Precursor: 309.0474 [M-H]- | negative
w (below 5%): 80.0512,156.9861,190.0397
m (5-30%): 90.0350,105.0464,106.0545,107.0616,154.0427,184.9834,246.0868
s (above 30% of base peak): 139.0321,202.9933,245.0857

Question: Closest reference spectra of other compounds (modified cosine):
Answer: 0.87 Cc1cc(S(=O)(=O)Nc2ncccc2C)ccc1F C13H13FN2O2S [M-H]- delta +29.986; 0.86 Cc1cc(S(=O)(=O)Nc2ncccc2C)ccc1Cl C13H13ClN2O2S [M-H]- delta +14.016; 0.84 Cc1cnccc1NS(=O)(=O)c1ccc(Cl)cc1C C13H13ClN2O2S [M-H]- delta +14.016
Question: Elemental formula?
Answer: C14H15ClN2O2S
Question: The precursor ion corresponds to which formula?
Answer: C14H14ClN2O2S-
Question: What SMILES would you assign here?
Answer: Cc1cc(S(=O)(=O)Nc2ncccc2C)c(C)cc1Cl
Question: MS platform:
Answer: Bruker timsTOF Pro 2
Question: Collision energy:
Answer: 40 eV
Question: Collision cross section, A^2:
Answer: 167.8
